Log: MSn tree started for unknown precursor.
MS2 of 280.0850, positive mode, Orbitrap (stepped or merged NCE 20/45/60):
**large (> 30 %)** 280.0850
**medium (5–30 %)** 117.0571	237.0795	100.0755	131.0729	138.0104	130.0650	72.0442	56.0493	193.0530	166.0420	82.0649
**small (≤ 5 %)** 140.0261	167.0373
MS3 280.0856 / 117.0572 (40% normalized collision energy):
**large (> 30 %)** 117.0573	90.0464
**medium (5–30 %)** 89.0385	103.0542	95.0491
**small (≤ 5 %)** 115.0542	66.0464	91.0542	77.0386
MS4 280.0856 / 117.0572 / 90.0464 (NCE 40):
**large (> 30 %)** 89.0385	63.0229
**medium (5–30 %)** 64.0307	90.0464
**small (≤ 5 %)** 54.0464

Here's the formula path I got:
C13H15ClN3O2+, minus C5H8ClN2O2 gives C8H7N+, minus CHN gives C7H6+
Ionization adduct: [M+H]+. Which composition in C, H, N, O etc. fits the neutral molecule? C13H14ClN3O2. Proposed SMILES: O=C1N=C(N2CCOCC2)CN1c1ccc(Cl)cc1. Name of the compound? Imepitoin.
